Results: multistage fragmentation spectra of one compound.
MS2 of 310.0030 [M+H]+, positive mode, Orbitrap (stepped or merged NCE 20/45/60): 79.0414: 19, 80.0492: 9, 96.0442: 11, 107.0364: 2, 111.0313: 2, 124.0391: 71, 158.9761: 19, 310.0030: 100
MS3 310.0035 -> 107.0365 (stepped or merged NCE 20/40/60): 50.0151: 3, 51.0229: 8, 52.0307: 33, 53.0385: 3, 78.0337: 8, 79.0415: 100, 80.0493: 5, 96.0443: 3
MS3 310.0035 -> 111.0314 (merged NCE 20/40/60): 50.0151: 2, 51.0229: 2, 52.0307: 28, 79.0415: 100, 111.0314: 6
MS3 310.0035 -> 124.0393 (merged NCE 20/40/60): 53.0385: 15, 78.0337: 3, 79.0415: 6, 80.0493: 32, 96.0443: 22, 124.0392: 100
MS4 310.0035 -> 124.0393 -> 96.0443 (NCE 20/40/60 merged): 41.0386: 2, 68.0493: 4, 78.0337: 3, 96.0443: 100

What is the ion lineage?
C14H10Cl2NO3+ -(C8H5Cl2O2)-> C6H5NO+
C14H10Cl2NO3+ -(C8H4Cl2O)-> C6H6NO2+ -(CO)-> C5H6NO+
{"formula": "C14H9Cl2NO3", "smiles": "O=C(COC(=O)c1ccncc1)c1ccc(Cl)c(Cl)c1", "name": "2-(3,4-dichlorophenyl)-2-oxoethyl isonicotinate"}
